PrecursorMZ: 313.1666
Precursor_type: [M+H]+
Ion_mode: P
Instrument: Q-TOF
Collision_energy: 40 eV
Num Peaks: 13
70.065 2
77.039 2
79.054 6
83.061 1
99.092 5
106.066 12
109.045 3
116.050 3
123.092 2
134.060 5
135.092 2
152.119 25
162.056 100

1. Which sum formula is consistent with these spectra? C17H20N4O2
2. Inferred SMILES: C1(c2ccn[nH]2)CCCN(C(=O)c2ccc(C3CC3)nc2O)C1
